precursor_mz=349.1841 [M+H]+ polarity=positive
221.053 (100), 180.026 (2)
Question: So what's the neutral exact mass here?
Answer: 348.1762
Question: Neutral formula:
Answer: C18H22F2N4O
Question: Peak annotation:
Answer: 221.053 C11H7F2N2O+
Question: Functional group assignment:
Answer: amide, tertiary amine, benzene ring, piperidine, pyrazole, aryl fluoride
Question: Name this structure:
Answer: 1-[3-(2,4-difluorophenyl)-1-methyl-1H-pyrazole-4-carbonyl]-N,N-dimethylpiperidin-4-amine
Question: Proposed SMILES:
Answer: CN(C)C1CCN(C(=O)c2cn(C)nc2-c2ccc(F)cc2F)CC1
Question: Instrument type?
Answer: Bruker timsTOF Pro 2
Question: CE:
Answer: 40 eV
Question: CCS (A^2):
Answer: 178.0
